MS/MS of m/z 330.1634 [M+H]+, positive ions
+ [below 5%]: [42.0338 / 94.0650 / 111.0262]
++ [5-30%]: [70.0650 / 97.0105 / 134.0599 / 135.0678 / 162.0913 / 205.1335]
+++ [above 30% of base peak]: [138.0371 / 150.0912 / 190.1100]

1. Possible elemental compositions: C18H23N3OS (-0.2 ppm), C10H19N9O4 (+0.4 ppm), C17H25ClFNO2 (+1.0 ppm), C16H25FNO3P (+1.6 ppm); 17 CHNOPSFCl formulas within 5 ppm
2. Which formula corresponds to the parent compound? C18H23N3OS
3. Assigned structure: COc1ccccc1N1CCN(Cc2nc3c(s2)CCC3)CC1
4. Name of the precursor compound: 1-({4H,5H,6H-cyclopenta[d][1,3]thiazol-2-yl}methyl)-4-(2-methoxyphenyl)piperazine
5. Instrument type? Orbitrap ID-X
6. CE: 60% (normalized)
